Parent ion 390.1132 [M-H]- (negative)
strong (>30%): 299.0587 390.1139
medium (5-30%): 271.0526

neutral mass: 391.1200
formula: C21H18ClN5O
precursor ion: C21H17ClN5O-
fragments: 299.0587 C14H10ClN5O-
smiles: c1cc(NCc2ccccc2)c(Cl)cc1NC(=O)c1ccc2c(c1)nnn2C
name: N-[4-(benzylamino)-3-chlorophenyl]-1-methyl-1H-1,2,3-benzotriazole-5-carboxamide
instrument: Bruker timsTOF Pro 2
collision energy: 20 eV
ccs: 206.6
